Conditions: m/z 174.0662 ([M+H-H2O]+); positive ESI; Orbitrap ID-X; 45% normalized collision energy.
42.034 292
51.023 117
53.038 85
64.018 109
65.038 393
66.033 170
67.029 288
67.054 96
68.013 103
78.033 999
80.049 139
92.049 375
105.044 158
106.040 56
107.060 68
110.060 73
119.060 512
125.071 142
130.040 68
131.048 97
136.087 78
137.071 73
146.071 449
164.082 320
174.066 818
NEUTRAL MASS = 191.0695
FORMULA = C9H9N3O2
FRAGMENTS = 146.071 C8H8N3+; 131.048 C7H5N3+; 130.040 C7H4N3+
SMILES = Cc1cc(C)n2ncc(C(=O)O)c2n1
NAME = 5,7-dimethylpyrazolo[1,5-a]pyrimidine-3-carboxylic acid
